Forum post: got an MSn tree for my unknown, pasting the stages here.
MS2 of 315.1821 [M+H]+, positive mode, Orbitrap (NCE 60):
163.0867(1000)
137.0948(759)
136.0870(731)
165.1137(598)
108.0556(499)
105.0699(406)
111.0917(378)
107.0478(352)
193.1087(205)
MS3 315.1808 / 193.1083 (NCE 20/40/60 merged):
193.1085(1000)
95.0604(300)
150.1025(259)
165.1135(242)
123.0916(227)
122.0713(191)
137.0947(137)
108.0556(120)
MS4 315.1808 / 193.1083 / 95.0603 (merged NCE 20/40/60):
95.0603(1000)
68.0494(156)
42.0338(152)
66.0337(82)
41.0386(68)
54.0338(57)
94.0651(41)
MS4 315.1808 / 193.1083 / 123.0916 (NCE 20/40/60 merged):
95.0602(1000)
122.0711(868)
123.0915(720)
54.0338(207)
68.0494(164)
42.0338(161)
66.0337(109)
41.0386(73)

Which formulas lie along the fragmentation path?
C17H23N4O2+, minus C8H10O gives C9H13N4O+, minus C4H6N2O gives C5H7N2+
- Suggest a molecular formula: C17H22N4O2
- Report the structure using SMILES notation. CCn1cc(C=NNC(=O)COc2cccc(C)c2C)c(C)n1
